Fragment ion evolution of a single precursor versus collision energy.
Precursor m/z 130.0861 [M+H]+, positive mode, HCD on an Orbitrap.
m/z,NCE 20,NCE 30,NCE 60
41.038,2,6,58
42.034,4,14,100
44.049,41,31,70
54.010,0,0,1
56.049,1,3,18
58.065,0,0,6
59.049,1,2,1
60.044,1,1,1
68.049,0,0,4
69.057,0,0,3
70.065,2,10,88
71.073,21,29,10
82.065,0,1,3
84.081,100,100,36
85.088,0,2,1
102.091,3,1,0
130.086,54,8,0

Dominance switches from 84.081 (C5H10N+) to 42.034 (C2H4N+) across the collision energy range.
Formula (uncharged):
C6H11NO2
Q: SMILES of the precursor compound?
CN(CC(=O)O)C1CC1
